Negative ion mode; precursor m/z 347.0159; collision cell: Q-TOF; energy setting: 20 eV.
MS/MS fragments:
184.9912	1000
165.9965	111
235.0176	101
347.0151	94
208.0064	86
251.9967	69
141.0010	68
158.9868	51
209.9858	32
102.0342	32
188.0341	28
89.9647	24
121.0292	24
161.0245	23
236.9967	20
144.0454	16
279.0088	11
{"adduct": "[M-H]-", "fragments": "251.9967 C10H6NO5S-, 184.9912 C7H5O4S-, 165.9965 C7H4NO2S-", "formula": "C12H10F2N2O6S", "smiles": "Cc1onc(OC(F)F)c1NS(=O)(=O)c1cccc(C(=O)O)c1"}
